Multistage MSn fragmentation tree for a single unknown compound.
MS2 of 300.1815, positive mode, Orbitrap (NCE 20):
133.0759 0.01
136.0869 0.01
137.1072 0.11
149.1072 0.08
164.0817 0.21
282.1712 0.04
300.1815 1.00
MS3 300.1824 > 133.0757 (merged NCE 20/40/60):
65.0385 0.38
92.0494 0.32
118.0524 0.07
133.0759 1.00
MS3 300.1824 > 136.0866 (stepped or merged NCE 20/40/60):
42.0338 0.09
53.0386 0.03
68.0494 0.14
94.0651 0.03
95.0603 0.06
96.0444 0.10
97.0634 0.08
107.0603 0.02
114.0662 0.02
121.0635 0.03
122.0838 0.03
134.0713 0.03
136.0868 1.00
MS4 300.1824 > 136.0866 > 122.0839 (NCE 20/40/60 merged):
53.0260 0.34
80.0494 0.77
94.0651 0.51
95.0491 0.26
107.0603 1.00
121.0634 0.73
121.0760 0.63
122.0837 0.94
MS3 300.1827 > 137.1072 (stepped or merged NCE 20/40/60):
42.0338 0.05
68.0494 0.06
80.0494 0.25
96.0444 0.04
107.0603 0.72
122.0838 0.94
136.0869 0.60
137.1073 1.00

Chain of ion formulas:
C16H22N5O+ -(C8H13N3O)-> C8H9N2+
C16H22N5O+ -(C9H12N2O)-> C7H10N3+ -(N)-> C7H10N2+
C16H22N5O+ -(C8H9N3O)-> C8H13N2+
ADDUCT	[M+H]+
FORMULA	C16H21N5O
SMILES	Cc1nc2n(n1)CC(C(=O)Nc1ccccc1N(C)C)CC2
